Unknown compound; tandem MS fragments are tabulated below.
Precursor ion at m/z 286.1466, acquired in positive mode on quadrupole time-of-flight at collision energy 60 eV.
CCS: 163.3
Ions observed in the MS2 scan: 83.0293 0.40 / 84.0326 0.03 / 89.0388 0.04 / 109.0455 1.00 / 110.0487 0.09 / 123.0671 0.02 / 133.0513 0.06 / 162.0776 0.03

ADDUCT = [M+H]+
NEUTRAL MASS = 285.1390
FORMULA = C15H16FN5
GROUPS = aniline nitrogen, benzene ring, pyrazole, pyrimidine, aryl fluoride
SMILES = CCN(Cc1cccc(F)c1)c1ncnc2c1cnn2C
NAME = N-ethyl-N-[(3-fluorophenyl)methyl]-1-methyl-1H-pyrazolo[3,4-d]pyrimidin-4-amine
